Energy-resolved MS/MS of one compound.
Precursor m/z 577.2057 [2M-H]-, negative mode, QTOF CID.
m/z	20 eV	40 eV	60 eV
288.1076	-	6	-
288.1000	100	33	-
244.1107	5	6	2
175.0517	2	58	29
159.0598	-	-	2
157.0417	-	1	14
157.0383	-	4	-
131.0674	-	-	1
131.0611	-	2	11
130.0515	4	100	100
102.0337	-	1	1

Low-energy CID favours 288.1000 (C14H14N3O4-), whereas high-energy CID favours 130.0515 (C5H8NO3-).
- Top-ranked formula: C14H15N3O4
- Structure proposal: C1OCCN(C(=O)Cc2cnn3ccccc23)C1C(=O)O
